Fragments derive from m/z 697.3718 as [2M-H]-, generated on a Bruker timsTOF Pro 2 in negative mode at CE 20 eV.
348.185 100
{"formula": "C20H23N5O", "fragments": "348.185 C20H22N5O-"}
